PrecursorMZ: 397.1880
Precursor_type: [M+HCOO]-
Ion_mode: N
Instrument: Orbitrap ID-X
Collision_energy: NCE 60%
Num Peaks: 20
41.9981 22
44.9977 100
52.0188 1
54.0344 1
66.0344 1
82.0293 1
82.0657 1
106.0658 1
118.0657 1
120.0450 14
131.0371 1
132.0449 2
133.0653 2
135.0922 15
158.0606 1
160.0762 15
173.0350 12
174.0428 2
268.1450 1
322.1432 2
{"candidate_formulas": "C12H25F5N4O2 (+0.1 ppm), C20H24N4O2 (-0.4 ppm), C17H25FN4O3 (-3.6 ppm), C17H30F2O3S (+4.0 ppm); 19 CHNOPSFCl formulas within 5 ppm", "formula": "C20H24N4O2", "precursor_ion": "C21H25N4O4-", "diagnostic_ions": "41.9981 = cyanate", "smiles": "Cn1nc2c(c1CNC(=O)c1cccc(C(=O)NC3CC3)c1)CCCC2"}
